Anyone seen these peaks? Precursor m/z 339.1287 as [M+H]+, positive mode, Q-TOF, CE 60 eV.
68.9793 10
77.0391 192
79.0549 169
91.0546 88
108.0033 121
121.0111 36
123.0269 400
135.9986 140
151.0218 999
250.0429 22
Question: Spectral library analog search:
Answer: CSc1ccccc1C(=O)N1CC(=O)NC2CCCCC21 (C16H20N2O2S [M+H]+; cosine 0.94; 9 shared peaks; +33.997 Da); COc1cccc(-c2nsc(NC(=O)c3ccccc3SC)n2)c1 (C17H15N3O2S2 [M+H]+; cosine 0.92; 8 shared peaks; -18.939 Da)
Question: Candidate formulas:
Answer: C16H25Cl2FO2 (-0.4 ppm), C18H18N4OS (+3.8 ppm), C11H20F5N2O2P (+9.4 ppm); 69 CHNOPSFCl formulas within 10 ppm
Question: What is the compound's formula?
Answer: C18H18N4OS
Question: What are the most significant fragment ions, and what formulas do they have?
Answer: 151.0218 C8H7OS+; 123.0269 C7H7S+; 108.0033 C6H4S+; 79.0549 C6H7+; 77.0391 C6H5+
Question: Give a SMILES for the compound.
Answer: CCc1n[nH]c(-c2ccccc2NC(=O)c2ccccc2SC)n1
